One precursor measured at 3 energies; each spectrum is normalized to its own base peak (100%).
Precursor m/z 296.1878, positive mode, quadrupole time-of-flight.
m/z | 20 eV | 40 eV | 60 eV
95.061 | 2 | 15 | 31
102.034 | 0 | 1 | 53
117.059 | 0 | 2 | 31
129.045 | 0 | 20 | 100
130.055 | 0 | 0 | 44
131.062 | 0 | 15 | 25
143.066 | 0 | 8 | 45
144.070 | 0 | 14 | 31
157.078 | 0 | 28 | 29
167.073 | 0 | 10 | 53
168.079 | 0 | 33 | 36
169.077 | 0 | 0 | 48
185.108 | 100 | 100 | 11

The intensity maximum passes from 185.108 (C12H13N2+) at low energy to 129.045 (C8H5N2+) at high energy.
adduct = [M+H]+
fragments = 185.108 C12H13N2+; 169.077 C11H9N2+; 167.073 C12H9N+; 157.078 C10H9N2+; 144.070 C9H8N2+; 131.062 C8H7N2+; 129.045 C8H5N2+; 117.059 C8H7N+
formula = C17H21N5
smiles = Cc1c[nH]nc1CNC1CCCN(c2ccccc2C#N)C1
